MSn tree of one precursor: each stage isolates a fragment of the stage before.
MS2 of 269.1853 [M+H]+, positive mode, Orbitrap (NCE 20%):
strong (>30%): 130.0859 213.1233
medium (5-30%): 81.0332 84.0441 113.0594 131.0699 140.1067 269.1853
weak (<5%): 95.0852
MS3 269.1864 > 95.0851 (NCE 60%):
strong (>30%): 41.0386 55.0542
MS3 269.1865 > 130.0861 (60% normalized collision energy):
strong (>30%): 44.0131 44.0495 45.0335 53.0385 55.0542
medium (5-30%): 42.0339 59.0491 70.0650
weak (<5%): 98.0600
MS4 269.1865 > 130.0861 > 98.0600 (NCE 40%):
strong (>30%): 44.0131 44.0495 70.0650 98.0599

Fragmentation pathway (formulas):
C14H25N2O3+ -(C7H14N2O3)-> C7H11+
C14H25N2O3+ -(C8H13NO)-> C6H12NO2+ -(CH4O)-> C5H8NO+
From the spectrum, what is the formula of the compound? C14H24N2O3
Top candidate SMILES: COCC1(C(=O)NC2CC(=O)N(C(C)(C)C)C2)CC1
